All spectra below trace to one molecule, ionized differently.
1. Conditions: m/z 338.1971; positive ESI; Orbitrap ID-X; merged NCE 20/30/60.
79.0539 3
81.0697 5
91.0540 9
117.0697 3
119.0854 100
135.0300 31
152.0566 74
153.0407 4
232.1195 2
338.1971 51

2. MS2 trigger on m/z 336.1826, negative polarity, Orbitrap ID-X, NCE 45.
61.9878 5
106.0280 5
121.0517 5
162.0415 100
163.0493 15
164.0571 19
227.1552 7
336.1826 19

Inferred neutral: 337.1898 from 338.1971 as [M+H]+, 337.1899 from 336.1826 as [M-H]-
{"formula": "C19H23N5O", "fragments": "from the [M-H]- precursor, 164.0571 C6H6N5O-, 163.0493 C6H5N5O-, 162.0415 C6H4N5O-, 106.0280 C4H2N4-", "smiles": "Cc1ccc(C2(CNc3nc4[nH]ncc4c(=O)[nH]3)CCCC2)c(C)c1"}
